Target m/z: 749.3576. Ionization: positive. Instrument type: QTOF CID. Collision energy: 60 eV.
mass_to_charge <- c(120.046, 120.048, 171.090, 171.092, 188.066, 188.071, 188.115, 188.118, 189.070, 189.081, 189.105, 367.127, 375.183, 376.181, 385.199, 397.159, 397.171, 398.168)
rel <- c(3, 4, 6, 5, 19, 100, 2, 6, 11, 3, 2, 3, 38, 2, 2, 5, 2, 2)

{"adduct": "[2M+H]+", "neutral_mass": "374.1743", "formula": "C22H22N4O2", "rdbe": "14", "smiles": "O=C(Nc1ccc(C(=O)N2CCCC2c2nc3ccccc3[nH]2)cc1)C1CC1"}
